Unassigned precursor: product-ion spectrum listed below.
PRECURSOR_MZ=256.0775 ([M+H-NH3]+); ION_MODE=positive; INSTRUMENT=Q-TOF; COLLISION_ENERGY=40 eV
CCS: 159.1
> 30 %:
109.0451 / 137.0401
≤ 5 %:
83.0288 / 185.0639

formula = C15H13FN2O2
smiles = Cc1c(F)cccc1C(=O)Nc1cccc(C(N)=O)c1
name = N-(3-carbamoylphenyl)-3-fluoro-2-methylbenzamide
